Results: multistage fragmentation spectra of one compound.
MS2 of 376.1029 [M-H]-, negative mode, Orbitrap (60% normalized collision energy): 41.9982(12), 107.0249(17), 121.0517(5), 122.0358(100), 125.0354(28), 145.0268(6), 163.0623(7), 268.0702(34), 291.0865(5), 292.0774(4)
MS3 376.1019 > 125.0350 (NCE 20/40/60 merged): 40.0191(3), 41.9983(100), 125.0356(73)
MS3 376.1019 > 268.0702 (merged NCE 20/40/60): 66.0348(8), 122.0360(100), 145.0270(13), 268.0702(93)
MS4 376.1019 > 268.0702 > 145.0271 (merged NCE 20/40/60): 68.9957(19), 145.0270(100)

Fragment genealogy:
C17H13F3N5O2- -(C5H4N2O)-> C12H9F3N3O- -(C5H5N3O)-> C7H4F3-
Formula	C17H14F3N5O2
Smiles	Cc1cc(NC(=O)c2cccc(C(F)(F)F)c2)n(-c2nc(=O)cc(C)[nH]2)n1
